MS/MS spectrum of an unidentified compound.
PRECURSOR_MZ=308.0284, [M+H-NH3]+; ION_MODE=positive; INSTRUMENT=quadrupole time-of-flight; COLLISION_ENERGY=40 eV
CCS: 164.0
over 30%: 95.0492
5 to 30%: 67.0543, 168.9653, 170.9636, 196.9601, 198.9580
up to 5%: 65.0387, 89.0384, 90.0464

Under [M+H-NH3]+, neutral M equals 308.0284 + 16.0193 = 324.0477 Da.
Allowing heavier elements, C14H17BrN2O2 fits at +1.0 ppm (RDBE 7).
Diagnostic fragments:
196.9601 C8H6BrO+, loss of C6H9NO
168.9653 C7H6Br+, loss of C7H9NO2
95.0492 C6H7O+, loss of C8H8BrNO
90.0464 C7H6+, loss of C7H9BrNO2
67.0543 C5H7+, loss of C9H8BrNO2
Fragment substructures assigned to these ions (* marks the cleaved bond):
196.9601 *C(=O)c1cc(C)cc(Br)c1
168.9653 *c1cc(C)cc(Br)c1
95.0492 *C(=O)C1CCCC1*
90.0464 *c1cc(*)cc(C)c1
Name: 3-bromo-N-(2-carbamoylcyclopentyl)-5-methylbenzamide; Formula: C14H17BrN2O2; SMILES: Cc1cc(Br)cc(C(=O)NC2CCCC2C(N)=O)c1
